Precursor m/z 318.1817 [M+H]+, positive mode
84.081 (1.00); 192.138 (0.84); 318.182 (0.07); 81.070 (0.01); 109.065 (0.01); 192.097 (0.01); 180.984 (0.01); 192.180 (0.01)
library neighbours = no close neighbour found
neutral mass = 317.1739
formula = C17H23N3O3
fragments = 192.138 C12H18NO+, 84.081 C5H10N+
smiles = COc1cncc(OC2CCCN(C(=O)C3CC=CCC3)C2)n1
instrument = Orbitrap ID-X
collision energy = NCE 20%
